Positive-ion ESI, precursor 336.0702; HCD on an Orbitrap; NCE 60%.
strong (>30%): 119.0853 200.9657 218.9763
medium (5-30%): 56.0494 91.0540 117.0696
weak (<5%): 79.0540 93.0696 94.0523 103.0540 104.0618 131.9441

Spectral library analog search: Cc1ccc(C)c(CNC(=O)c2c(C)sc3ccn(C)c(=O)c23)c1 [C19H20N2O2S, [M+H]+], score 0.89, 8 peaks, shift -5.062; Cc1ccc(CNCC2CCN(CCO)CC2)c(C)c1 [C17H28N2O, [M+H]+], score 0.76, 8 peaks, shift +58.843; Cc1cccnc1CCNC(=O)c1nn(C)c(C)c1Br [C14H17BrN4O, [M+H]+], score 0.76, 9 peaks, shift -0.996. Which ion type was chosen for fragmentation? [M+H]+. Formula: C15H18BrN3O. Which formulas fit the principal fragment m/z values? 200.9657 C6H6BrN2O+, 119.0853 C9H11+, 91.0540 C7H7+. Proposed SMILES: c1cc(C(C)NC(=O)c2nn(C)c(C)c2Br)ccc1C.
